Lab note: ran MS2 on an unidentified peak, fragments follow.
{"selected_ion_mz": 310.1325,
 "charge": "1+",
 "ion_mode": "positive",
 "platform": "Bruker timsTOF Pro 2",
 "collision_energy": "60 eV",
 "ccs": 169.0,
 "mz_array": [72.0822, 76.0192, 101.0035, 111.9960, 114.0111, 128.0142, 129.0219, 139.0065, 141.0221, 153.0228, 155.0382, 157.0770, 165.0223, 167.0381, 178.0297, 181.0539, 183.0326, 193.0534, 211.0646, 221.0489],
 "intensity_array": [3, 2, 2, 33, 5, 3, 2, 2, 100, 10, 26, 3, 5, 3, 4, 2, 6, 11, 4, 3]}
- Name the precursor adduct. [M+H]+
- What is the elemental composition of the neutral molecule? C15H20ClN3O2
- Tentative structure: C1CCCN1C(=O)C1(O)CCCN(c2ccc(Cl)cn2)C1
